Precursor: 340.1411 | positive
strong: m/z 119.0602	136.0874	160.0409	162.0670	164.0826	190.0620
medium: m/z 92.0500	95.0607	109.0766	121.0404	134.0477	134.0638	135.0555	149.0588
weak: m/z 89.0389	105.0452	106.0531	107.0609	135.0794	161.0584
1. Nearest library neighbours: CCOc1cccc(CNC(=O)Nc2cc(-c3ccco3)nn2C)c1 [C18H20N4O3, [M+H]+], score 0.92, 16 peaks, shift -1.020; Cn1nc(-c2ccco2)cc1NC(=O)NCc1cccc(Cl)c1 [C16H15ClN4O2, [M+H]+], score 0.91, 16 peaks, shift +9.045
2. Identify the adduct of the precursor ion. [M+H]+
3. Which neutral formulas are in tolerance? C14H26FNO3S2 (0.0 ppm), C17H17N5O3 (+2.0 ppm), C14H27ClNO4P (-8.3 ppm), C7H18ClF4N9 (+8.4 ppm); 49 CHNOPSFCl formulas within 10 ppm
4. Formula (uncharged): C17H17N5O3
5. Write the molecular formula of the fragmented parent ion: C17H18N5O3+
6. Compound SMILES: Cn1nc(-c2ccco2)cc1NC(=O)NCc1cccc(C(N)=O)c1
7. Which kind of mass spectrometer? Bruker timsTOF Pro 2
8. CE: 40 eV
9. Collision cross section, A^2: 175.4
